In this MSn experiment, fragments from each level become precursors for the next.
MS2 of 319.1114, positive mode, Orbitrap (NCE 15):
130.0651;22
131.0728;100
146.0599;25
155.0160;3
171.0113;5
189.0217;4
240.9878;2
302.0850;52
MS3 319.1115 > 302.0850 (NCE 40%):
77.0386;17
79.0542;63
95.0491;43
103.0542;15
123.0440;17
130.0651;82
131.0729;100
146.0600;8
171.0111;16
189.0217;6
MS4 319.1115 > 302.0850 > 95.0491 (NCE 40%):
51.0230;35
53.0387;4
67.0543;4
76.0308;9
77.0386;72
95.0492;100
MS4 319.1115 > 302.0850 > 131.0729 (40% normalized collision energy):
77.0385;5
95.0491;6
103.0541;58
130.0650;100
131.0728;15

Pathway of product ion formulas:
C16H19N2O3S+ -(H3N)-> C16H16NO3S+ -(C10H9NO2S)-> C6H7O+
C16H19N2O3S+ -(H3N)-> C16H16NO3S+ -(C7H7O3S)-> C9H9N+
Identify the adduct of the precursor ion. [M+H]+. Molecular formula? C16H18N2O3S. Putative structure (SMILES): COc1ccccc1S(=O)(=O)NC1Cc2ccccc2C1N.
